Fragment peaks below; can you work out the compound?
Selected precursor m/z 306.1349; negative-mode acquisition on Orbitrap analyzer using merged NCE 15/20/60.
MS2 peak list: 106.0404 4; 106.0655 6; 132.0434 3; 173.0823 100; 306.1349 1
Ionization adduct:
[M-H]-
Proposed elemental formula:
C17H17N5O
Title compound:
3-{2-CYCLOPROPYL-[1,2,4]TRIAZOLO[1,5-A]PYRIDIN-8-YL}-1-(4-METHYLPHENYL)UREA
SMILES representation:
Cc1ccc(NC(=O)Nc2cccn3nc(C4CC4)nc23)cc1
